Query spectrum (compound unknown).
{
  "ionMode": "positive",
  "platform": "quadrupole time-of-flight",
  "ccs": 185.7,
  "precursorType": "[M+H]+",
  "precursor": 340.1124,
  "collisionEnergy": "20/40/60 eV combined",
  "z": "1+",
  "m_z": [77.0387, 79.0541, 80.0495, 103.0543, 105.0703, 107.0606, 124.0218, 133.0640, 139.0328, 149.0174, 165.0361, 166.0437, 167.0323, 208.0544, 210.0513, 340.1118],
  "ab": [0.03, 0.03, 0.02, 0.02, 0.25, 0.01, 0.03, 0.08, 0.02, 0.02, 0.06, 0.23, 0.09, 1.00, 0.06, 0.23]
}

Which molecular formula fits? C18H17N3O2S
Which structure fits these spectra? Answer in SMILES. CC(=O)Nc1ccc2nc(NC(=O)Cc3ccc(C)cc3)sc2c1
Compound: N-(6-acetamido-1,3-benzothiazol-2-yl)-2-(4-methylphenyl)acetamide
